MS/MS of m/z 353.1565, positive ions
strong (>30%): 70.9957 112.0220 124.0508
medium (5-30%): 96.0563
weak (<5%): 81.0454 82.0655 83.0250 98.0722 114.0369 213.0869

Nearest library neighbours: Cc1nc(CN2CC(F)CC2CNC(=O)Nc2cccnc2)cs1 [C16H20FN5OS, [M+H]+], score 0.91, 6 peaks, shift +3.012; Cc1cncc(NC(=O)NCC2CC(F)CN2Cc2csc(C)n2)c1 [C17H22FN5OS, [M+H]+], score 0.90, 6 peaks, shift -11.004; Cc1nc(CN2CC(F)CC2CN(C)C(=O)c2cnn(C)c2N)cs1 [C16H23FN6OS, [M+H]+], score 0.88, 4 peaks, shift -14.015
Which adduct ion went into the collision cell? [M+H]+
Exact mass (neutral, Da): 352.1482
Candidate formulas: C12H22F2N6O2S (-0.2 ppm), C15H21FN6OS (+3.0 ppm), C11H23F3N2O7 (+9.9 ppm); 62 CHNOPSFCl formulas within 10 ppm
Give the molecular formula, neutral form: C15H21FN6OS
Formula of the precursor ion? C15H22FN6OS+
Proposed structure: Cc1nc(CN2CC(F)CC2CNC(=O)Nc2ccnn2C)cs1
Which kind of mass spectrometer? Bruker timsTOF Pro 2
Collision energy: 60 eV
CCS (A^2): 181.7
